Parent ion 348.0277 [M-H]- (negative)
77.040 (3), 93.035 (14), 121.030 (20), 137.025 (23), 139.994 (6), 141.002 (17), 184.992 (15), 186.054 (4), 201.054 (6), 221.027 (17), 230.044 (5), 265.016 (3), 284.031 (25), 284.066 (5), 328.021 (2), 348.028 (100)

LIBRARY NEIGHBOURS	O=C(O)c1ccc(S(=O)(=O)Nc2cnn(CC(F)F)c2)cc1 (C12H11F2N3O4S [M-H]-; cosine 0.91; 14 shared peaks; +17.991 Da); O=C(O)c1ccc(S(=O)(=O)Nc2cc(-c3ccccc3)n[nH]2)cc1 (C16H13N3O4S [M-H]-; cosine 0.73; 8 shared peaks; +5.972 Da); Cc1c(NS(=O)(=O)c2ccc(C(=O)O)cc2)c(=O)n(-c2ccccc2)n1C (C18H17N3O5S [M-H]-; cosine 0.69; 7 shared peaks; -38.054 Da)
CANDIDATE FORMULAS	C12H10F3N3O4S (+1.6 ppm), C12H11ClF3N5S (-7.5 ppm), C10H4FN9O5 (+8.7 ppm); 118 CHNOPSFCl formulas within 10 ppm
FORMULA	C12H10F3N3O4S
PRECURSOR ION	C12H9F3N3O4S-
FRAGMENTS	284.031 C11H8F2N3O2S-; 184.992 C7H5O4S-; 141.002 C6H5O2S-; 121.030 C7H5O2-; 93.035 C6H5O-
GROUPS	carboxylic acid, sulfonamide, benzene ring, pyrazole, trifluoromethyl
SMILES	O=C(O)c1ccc(S(=O)(=O)Nc2cnn(CC(F)(F)F)c2)cc1
INSTRUMENT	Bruker timsTOF Pro 2
COLLISION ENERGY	stepped 20/40/60 eV
CCS	171.4
